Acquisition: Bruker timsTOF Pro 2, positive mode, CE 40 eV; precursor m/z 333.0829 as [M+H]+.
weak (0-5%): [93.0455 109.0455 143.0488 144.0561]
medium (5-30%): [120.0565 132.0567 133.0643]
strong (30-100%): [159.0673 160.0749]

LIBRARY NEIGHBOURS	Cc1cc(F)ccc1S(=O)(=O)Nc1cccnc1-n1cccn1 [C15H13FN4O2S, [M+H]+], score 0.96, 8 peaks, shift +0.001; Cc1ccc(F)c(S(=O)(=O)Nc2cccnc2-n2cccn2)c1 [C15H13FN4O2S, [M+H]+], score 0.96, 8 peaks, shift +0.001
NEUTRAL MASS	332.0743
CANDIDATE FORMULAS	C11H21FO6S2 (-2.2 ppm), C8H18Cl2N6O4 (-3.1 ppm), C15H13FN4O2S (+3.9 ppm); 90 CHNOPSFCl formulas within 10 ppm
FORMULA	C15H13FN4O2S
PRECURSOR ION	C15H14FN4O2S+
SMILES	c1cnn(-c2ncccc2NS(=O)(=O)c2ccc(C)c(F)c2)c1
